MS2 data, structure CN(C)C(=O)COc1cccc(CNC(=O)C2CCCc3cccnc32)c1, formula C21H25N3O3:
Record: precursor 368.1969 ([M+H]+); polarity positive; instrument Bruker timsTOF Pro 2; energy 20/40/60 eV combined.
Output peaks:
77.0385: 0.04; 91.0544: 0.17; 93.0701: 0.08; 115.0542: 0.03; 117.0575: 0.26; 121.0650: 0.34; 130.0656: 0.05; 132.0811: 0.62; 160.0761: 0.33; 164.1081: 0.04; 192.1019: 0.14; 350.1860: 0.02; 368.1976: 1.00
CCS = 183.3
